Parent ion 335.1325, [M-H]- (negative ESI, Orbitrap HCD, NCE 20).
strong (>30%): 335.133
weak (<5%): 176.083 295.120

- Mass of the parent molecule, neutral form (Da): 336.1398
- Formulas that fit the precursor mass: C16H18F2N4O2 (0.0 ppm), C19H25FS2 (+4.8 ppm), C14H23F2N2O3P (-4.9 ppm); 30 CHNOPSFCl formulas within 5 ppm
- Which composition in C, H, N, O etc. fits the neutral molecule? C16H18F2N4O2
- Deduce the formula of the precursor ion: C16H17F2N4O2-
- SMILES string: O=C(Nc1cc(C2CCCC2)[nH]n1)c1ccc(OCC(F)F)nc1
